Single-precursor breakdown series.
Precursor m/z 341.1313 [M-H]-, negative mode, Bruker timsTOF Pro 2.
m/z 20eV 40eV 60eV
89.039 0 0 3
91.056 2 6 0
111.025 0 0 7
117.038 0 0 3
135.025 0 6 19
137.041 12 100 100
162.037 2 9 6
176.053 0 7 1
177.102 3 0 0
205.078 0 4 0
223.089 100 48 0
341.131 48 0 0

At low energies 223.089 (C11H12FN2O2-) dominates the spectrum; 137.041 (C8H6FO-) does so at high energies.
FRAGMENTS	223.089 C11H12FN2O2-; 137.041 C8H6FO-; 135.025 C8H4FO-
FORMULA	C19H19FN2O3
SMILES	C(CNC(=O)C1Cc2cc(F)ccc2O1)NC(=O)Cc1ccccc1
NAME	N-{2-[(5-fluoro-2,3-dihydro-1-benzofuran-2-yl)formamido]ethyl}-2-phenylacetamide
